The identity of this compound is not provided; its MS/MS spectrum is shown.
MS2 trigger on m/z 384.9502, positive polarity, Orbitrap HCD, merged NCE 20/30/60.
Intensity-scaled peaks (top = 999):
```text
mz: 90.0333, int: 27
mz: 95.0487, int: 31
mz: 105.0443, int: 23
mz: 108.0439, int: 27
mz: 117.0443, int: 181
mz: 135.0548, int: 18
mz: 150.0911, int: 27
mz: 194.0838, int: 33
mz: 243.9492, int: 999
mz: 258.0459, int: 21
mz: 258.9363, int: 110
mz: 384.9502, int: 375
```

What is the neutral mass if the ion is [M+H]+? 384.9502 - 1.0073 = 383.9429 Da.
Allowing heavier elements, C13H9IN2O2S fits at -0.1 ppm (RDBE 10).
Peak-by-peak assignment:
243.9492 C7H5IN2+, loss of C6H5O2S
117.0443 C7H5N2+, loss of C6H5IO2S
Suggested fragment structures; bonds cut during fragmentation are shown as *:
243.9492 *n1c(I)cc2cccnc21
117.0443 *c1cc2cccnc2n1*
Note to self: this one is O=S(=O)(c1ccccc1)n1c(I)cc2cccnc21, C13H9IN2O2S.
